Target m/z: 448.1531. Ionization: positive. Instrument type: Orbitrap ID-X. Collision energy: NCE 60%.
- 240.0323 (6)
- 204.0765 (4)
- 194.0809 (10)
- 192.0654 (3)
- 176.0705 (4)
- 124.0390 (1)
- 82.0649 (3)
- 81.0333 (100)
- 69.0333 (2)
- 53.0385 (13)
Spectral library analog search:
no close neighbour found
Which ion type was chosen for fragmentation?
[M+H]+
Which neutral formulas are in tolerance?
C20H20F3N7S (+1.2 ppm), C21H25N3O6S (-1.3 ppm), C17H21F4N7OS (-1.4 ppm), C17H28ClF2NO8 (-3.0 ppm), C18H23F6NO5 (-5.0 ppm); 109 CHNOPSFCl formulas within 5 ppm
Molecular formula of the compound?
C21H25N3O6S
Annotate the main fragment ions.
240.0323 C10H10NO4S+; 176.0705 C10H10NO2+; 82.0649 C5H8N+; 81.0333 C5H5O+; 53.0385 C4H5+
Please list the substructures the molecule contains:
amide, lactam, sulfonamide, benzene ring, piperidine, furan
SMILES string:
CCC1Oc2ccc(S(=O)(=O)N3CCC(C(=O)NCc4ccco4)CC3)cc2NC1=O
Which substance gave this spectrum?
1-[(2-ETHYL-3-OXO-3,4-DIHYDRO-2H-1,4-BENZOXAZIN-6-YL)SULFONYL]-N-[(FURAN-2-YL)METHYL]PIPERIDINE-4-CARBOXAMIDE
